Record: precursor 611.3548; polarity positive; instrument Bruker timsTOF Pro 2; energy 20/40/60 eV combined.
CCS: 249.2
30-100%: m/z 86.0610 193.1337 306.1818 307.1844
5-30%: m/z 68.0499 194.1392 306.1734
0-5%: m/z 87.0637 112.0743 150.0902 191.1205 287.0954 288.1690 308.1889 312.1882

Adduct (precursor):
[2M+H]+
Neutral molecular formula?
C16H23N3O3
Which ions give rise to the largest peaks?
306.1818 C16H24N3O3+; 193.1337 C11H17N2O+; 86.0610 C4H8NO+; 68.0499 C4H6N+
Annotation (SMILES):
N1CC(O)CC1C(=O)N1CCN(c2cccc(OC)c2)CC1
